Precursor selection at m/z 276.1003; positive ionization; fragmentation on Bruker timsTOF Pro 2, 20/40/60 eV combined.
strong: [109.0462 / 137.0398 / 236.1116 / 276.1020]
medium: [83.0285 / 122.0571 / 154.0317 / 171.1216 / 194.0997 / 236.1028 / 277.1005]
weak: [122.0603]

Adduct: [M+Na]+
Formula: C13H16FNO3
Smiles: CCN(CCC(=O)O)C(=O)c1cc(F)ccc1C
